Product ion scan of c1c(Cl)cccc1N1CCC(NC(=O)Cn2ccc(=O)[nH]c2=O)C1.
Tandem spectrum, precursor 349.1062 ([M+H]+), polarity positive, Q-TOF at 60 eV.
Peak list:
strong (>30%): 111.000 [C6H4Cl+] 82.030 [C4H4NO+] 138.011 [C7H5ClN+] 180.058 [C10H11ClN+]
medium (5-30%): 140.027 [C7H7ClN+] 117.058 [C8H7N+] 178.043 [C10H9ClN+] 130.066 [C9H8N+] 144.081 [C10H10N+] 143.073 [C10H9N+] 125.035 [C5H5N2O2+] 164.026 [C9H7ClN+]
CCS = 183.7
